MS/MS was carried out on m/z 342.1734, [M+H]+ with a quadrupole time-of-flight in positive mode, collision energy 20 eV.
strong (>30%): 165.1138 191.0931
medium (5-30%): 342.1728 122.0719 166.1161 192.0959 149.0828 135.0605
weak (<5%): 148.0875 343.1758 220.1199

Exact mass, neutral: 341.1652
Which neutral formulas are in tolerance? C15H29F2NOS2 (+0.8 ppm), C18H20FN5O (+2.7 ppm), C10H21F6N5O (+3.2 ppm); 37 CHNOPSFCl formulas within 10 ppm
Formula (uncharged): C18H20FN5O
Report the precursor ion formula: C18H21FN5O+
Main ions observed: 191.0931 C9H11N4O+, 165.1138 C8H13N4+, 135.0605 C9H8F+
Structure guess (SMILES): O=C(NC1CC1c1ccc(F)cc1)N1CCN(c2cnccn2)CC1
